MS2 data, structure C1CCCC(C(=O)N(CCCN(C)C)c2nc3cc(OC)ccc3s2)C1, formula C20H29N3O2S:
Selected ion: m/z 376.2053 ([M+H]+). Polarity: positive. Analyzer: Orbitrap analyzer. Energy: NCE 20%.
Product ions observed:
376.2054/999 <C20H30N3O2S+>
266.1323/480 <C13H20N3OS+>
221.0745/247 <C11H13N2OS+>
331.1477/196 <C18H23N2O2S+>
83.0854/45 <C6H11+>
